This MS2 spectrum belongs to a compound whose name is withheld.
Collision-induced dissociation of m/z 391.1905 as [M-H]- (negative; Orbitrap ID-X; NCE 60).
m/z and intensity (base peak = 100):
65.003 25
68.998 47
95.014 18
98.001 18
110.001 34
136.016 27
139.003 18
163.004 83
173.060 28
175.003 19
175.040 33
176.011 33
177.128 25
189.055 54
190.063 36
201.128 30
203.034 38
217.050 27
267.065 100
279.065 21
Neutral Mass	392.1988
Precursor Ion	C25H27O4-
Formula	C25H28O4
Rdbe	12
Groups	ketone; phenol; benzene ring; prenyl
Smiles	CC(C)=CCCC(C)=CCc1c(O)cc(O)c2c1OC(c1ccccc1)CC2=O
Name	8-[(2E)-3,7-dimethylocta-2,6-dienyl]-5,7-dihydroxy-2-phenyl-2,3-dihydrochromen-4-one
